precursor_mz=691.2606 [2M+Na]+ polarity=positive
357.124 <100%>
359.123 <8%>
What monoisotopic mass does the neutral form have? 334.1351. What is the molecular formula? C17H22N2O3S. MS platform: Bruker timsTOF Pro 2. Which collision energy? 60 eV. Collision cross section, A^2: 260.9.
